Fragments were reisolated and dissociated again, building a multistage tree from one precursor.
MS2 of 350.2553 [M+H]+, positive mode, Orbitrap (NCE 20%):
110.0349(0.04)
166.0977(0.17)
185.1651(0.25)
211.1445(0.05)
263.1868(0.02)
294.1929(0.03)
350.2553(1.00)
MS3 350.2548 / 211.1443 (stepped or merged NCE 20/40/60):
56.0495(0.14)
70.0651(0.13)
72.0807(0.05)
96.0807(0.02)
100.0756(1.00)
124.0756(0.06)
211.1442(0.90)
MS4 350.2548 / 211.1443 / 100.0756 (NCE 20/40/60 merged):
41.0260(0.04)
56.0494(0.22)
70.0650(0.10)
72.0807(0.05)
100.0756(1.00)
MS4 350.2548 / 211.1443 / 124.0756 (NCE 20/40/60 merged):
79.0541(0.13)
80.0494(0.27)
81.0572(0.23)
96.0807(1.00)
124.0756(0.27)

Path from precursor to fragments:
C18H32N5O2+, minus C7H13N3 gives C11H19N2O2+, minus C6H9NO gives C5H10NO+
C18H32N5O2+, minus C7H13N3 gives C11H19N2O2+, minus C4H9NO gives C7H10NO+
FORMULA: C18H31N5O2
SMILES: CC(C)(C)n1cc(NC(=O)N2CCCC(CN3CCOCC3)C2)cn1
